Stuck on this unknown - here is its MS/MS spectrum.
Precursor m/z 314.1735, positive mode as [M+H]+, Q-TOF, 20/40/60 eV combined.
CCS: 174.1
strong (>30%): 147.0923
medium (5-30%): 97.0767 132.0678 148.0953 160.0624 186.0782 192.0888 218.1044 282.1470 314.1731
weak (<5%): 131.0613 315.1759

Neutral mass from [M+H]+: 314.1735 - 1.0073 = 313.1662 Da.
Accurate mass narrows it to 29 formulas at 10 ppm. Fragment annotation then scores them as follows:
C12H20FN7O2 -0.1 ppm, 58%
C13H24N5O2P -1.7 ppm, 58%
C15H19N7O +3.6 ppm, 91%
C15H27N3S2 +5.1 ppm, 65%
Peak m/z 186.0782 is consistent with C9H8N5+, a subformula of C15H19N7O but not of C15H27N3S2.
C15H19N7O accounts for the largest share of fragment intensity and is selected (+3.6 ppm, RDBE 10).
Consistent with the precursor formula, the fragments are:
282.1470 C14H16N7+, loss of methanol (CH4O)
218.1044 C10H12N5O+, loss of C5H8N2
192.0888 C8H10N5O+, loss of C7H10N2
186.0782 C9H8N5+, loss of C6H12N2O
160.0624 C7H6N5+, loss of C8H14N2O
147.0923 C9H11N2+, loss of C6H9N5O
132.0678 C8H8N2+, loss of C7H12N5O
131.0613 C8H7N2+, loss of C7H13N5O
97.0767 C5H9N2+, loss of C10H11N5O
It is 6-[(2S,4R)-2-(4,5-dimethyl-1H-imidazol-2-yl)-4-methoxypyrrolidin-1-yl]-7H-purine, C15H19N7O; SMILES string Cc1nc(C2CC(OC)CN2c2ncnc3nc[nH]c23)[nH]c1C.
